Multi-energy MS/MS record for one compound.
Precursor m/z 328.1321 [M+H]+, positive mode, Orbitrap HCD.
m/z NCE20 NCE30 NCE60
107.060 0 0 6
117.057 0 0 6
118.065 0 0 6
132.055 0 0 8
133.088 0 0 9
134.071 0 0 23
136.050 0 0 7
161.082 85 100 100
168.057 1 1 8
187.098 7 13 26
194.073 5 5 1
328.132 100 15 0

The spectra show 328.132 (C17H19ClN5+) as the strongest signal at low energy, with 161.082 (C8H9N4+) taking its place at high energy.
fragments: 187.098 C10H11N4+; 161.082 C8H9N4+
formula: C17H18ClN5
smiles: c1(N2CCN(c3cc(Cl)ccc3C)CC2)nccn2nccc12
